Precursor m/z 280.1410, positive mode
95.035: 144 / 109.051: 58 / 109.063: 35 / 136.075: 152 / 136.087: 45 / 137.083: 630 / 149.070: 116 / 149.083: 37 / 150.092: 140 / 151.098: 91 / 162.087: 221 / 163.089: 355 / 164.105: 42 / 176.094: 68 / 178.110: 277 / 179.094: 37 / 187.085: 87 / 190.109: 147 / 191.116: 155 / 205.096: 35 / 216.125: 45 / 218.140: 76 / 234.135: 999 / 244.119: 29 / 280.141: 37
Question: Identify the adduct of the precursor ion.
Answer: [M+H]+
Question: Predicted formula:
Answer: C12H17N5O3
Question: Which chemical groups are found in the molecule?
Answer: carboxylic acid; alcohol; pyrimidine
Question: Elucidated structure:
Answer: CCCc1cc(NCC(C)(O)C(=O)O)n2ncnc2n1
Question: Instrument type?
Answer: Bruker timsTOF Pro 2
Question: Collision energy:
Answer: 40 eV
Question: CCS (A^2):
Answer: 165.7
